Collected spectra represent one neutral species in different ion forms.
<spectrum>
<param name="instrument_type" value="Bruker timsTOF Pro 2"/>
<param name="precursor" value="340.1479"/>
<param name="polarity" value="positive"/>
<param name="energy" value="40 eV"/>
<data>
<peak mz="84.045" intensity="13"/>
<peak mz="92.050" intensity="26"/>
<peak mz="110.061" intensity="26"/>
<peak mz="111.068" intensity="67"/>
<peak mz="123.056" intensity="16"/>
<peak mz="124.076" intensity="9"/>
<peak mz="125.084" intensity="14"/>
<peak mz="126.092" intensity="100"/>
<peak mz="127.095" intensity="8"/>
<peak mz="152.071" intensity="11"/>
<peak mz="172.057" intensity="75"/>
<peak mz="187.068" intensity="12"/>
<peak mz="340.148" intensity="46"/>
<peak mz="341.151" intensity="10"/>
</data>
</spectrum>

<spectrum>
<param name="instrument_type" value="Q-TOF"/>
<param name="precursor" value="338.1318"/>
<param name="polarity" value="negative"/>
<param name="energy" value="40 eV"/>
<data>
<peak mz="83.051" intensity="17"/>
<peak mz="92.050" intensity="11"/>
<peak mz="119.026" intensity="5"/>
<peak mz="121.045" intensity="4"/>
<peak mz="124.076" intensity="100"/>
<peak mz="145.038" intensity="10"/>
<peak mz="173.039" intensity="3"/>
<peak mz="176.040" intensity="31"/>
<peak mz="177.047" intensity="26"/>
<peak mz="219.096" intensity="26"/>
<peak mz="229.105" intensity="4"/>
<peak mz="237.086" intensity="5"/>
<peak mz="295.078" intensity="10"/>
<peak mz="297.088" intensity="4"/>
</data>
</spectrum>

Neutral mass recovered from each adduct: 339.1406 from 340.1479 as [M+H]+; 339.1391 from 338.1318 as [M-H]-.
Top-ranked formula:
C16H19F2N3O3
Annotate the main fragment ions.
from the [M-H]- precursor, 295.078 C13H11F2N3O3-, 177.047 C9H6FN2O-, 176.040 C9H5FN2O-, 124.076 C7H10NO-, 92.050 C6H6N-
Report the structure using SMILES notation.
c1ccnc(OCC(F)F)c1CNC(=O)c1oc(C(C)C)nc1C
